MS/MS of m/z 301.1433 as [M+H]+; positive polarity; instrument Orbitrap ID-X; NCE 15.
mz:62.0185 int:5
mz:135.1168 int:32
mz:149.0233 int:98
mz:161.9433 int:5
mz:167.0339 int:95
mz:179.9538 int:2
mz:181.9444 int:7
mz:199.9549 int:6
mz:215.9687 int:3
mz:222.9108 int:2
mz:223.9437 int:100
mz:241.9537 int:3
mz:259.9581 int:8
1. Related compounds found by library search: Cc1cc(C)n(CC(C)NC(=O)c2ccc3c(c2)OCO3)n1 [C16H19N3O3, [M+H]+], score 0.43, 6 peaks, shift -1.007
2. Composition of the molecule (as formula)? C18H20O4
3. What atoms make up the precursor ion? C18H21O4+
4. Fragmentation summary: 167.0339 C8H7O4+; 149.0233 C8H5O3+; 135.1168 C10H15+
5. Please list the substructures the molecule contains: carboxylic acid, ester, benzene ring
6. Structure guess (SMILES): O=C(O)c1ccccc1C(=O)OC1CC2CC1C1CCCC21
